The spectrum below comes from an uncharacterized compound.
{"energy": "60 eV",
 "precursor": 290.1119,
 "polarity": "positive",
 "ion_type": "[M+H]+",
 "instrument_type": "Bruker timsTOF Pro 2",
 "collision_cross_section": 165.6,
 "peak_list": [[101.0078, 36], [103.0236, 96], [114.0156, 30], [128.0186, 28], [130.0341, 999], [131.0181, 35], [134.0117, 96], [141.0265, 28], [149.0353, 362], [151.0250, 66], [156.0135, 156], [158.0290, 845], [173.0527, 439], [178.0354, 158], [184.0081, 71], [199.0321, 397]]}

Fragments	199.0321 C8H5F2N2O2+, 178.0354 C6H5F3N2O+, 158.0290 C6H4F2N2O+, 156.0135 C6H2F2N2O+, 149.0353 C7H5N2O2+
Formula	C12H14F3N3O2
Groups	methoxy, urea, pyridine, trifluoromethyl
Smiles	COc1cc(C(F)(F)F)ncc1NC(=O)NCC1CC1
